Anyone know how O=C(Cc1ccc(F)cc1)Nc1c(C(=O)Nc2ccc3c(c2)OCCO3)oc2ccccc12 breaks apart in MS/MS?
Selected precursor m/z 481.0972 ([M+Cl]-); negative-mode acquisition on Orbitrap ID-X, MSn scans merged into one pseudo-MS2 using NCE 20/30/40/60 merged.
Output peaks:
Dominant, above 30% of base peak	309.0879 132.0455
Intermediate, 5-30%	445.1199 122.0247 238.0509 281.0568 210.0560
Minor, below 5%	239.0462 182.0609 94.0298 135.0253 253.0618
